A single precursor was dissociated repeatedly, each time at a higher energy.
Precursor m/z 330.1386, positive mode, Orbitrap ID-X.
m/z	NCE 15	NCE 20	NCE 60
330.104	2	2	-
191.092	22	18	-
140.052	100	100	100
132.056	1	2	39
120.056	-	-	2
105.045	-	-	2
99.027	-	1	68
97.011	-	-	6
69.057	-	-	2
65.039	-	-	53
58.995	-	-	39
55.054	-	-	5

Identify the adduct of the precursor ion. [M+H]+. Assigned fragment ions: 191.092 C9H11N4O+; 140.052 C7H10NS+; 132.056 C7H6N3+. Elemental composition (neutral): C16H19N5OS. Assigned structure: Cc1nc(C)c(C(C)N(C)C(=O)Cn2ncc3cccnc32)s1.
